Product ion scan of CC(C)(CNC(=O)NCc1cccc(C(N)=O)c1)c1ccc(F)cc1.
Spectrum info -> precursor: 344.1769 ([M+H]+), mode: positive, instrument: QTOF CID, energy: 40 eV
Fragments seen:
89.0387 = 7,
106.0653 = 13,
109.0450 = 100,
123.0608 = 8,
132.0444 = 6,
134.0604 = 41,
149.0761 = 4,
151.0909 = 16,
160.0396 = 65,
166.1027 = 12,
177.0666 = 16,
207.1170 = 6,
222.0914 = 4,
250.1227 = 13,
310.1238 = 3,
327.1503 = 20
CCS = 175.7
